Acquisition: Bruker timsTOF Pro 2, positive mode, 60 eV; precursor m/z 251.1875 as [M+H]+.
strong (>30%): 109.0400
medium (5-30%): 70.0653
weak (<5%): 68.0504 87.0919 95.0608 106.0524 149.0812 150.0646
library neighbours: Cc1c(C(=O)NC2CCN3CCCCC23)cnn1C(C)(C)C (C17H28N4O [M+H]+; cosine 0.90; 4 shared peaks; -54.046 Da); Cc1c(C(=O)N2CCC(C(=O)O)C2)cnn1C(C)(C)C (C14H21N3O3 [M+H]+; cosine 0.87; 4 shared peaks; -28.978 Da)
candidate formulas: C11H27N2O2P (-3.2 ppm), C13H22N4O (+3.4 ppm), C12H27ClN2O (-3.9 ppm), C12H26O5 (+8.8 ppm); 5 CHNOPSFCl formulas within 10 ppm
formula: C13H22N4O
diagnostic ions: 70.0653 = pyrrolinium (proline/pyrrolidine immonium)
smiles: Cc1cc(C(=O)N2CCC(N)C2)nn1C(C)(C)C
